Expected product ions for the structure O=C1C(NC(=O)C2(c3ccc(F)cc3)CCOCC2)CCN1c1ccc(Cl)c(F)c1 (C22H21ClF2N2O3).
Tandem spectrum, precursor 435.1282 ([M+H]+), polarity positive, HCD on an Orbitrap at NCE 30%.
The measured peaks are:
m/z,Intensity,Annotation
109.0449,15,C7H6F+
123.0605,5,C8H8F+
135.0606,8,C9H8F+
149.0763,10,C10H10F+
151.0554,4,C9H8FO+
161.0763,10,C11H10F+
179.0869,100,C11H12FO+
229.0543,14,C10H11ClFN2O+
